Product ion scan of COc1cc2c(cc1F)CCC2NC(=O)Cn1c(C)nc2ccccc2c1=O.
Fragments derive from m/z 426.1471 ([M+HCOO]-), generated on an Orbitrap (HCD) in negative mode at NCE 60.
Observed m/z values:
strong (>30%): 44.9977 159.0557 [C9H7N2O-] 173.0713 [C10H9N2O-]
medium (5-30%): 118.0657 145.0400 [C8H5N2O-] 145.0765 [C9H9N2-] 158.0480 199.0505 [C11H7N2O2-]
weak (<5%): 131.0371 [C8H5NO-] 171.0559 [C10H7N2O-] 190.0378
